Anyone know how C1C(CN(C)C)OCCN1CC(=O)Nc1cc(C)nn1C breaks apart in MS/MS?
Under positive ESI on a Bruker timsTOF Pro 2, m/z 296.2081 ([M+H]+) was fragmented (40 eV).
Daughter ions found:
large (> 30 %)	124.088 [C6H10N3+], 112.076 [C6H10NO+]
medium (5–30 %)	138.067 [C6H8N3O+], 112.088 [C5H10N3+], 195.125 [C9H15N4O+], 84.081 [C5H10N+], 86.061 [C4H8NO+], 251.151 [C12H19N4O2+], 150.103 [C8H12N3+]
small (≤ 5 %)	100.077 [C5H10NO+], 86.097 [C5H12N+], 138.103 [C7H12N3+], 296.208 [C14H26N5O2+], 152.082 [C7H10N3O+], 83.060 [C4H7N2+], 225.134 [C10H17N4O2+], 126.104 [C6H12N3+], 72.081 [C4H10N+]
Collision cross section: 173.0
